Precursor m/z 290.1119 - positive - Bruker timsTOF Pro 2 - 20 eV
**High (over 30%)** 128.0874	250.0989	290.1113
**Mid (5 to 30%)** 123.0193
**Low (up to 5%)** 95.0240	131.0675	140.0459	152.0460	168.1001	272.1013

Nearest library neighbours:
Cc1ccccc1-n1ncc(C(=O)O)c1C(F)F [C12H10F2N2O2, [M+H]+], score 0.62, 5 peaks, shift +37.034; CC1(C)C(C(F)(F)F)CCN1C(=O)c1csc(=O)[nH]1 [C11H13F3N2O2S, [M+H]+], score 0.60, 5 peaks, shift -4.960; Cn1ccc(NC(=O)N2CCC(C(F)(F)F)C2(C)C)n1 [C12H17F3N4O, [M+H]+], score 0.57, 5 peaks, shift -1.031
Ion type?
[M+H]+
Q: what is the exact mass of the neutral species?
289.1038
Which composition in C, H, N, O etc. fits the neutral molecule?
C12H14F3N3O2
Assigned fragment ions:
250.0989 C12H13FN3O2+, 128.0874 C7H11FN+, 123.0193 C5H3N2O2+
Resolved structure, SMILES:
CC1(C)C(C(F)(F)F)CCN1C(=O)c1ccc(=O)[nH]n1
